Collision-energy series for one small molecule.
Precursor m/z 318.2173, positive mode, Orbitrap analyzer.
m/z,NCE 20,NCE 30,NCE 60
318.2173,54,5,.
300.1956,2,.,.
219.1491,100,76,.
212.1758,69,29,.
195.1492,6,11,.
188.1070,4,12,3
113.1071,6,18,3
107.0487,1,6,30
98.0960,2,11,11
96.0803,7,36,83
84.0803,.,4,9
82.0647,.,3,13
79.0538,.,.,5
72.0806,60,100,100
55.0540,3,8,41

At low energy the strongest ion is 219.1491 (C13H19N2O+), but at high energy 72.0806 (C4H10N+) outgrows it.
adduct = [M+H]+
fragments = 219.1491 C13H19N2O+; 212.1758 C11H22N3O+; 195.1492 C11H19N2O+; 188.1070 C12H14NO+; 113.1071 C6H13N2+; 107.0487 C7H7O+; 98.0960 C6H12N+; 96.0803 C6H10N+
formula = C18H27N3O2
smiles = CC(C)C(N)C(=O)N1CCC2(CC1)CNCc1ccccc1O2
